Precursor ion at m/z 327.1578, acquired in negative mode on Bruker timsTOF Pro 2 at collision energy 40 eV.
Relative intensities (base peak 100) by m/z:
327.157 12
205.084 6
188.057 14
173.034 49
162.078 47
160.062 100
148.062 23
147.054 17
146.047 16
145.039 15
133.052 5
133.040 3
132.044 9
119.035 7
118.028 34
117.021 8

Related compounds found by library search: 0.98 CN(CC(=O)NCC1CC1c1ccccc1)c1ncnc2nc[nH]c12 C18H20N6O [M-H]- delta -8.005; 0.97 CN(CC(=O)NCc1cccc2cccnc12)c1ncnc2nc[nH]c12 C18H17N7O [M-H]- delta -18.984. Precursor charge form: [M-H]-. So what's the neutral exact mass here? 328.1648. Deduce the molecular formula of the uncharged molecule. C16H20N6O2. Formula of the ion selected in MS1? C16H19N6O2-. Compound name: N-[1-(2,5-dimethylfuran-3-yl)ethyl]-2-[methyl(7H-purin-6-yl)amino]acetamide. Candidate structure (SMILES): Cc1cc(C(C)NC(=O)CN(C)c2ncnc3nc[nH]c23)c(C)o1.
